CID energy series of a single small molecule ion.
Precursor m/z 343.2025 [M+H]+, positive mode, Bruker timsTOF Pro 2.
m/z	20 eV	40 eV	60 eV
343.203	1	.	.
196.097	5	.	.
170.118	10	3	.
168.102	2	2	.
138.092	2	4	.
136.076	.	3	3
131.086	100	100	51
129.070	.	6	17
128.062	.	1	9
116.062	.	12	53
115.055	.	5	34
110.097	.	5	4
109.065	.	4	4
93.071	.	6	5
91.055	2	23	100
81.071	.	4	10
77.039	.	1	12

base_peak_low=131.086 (C10H11+); base_peak_high=91.055 (C7H7+)
{"formula": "C20H26N2O3", "smiles": "COC(=O)C1CC12CCN(C(=O)NCc1ccc(C3CC3)cc1)CC2"}
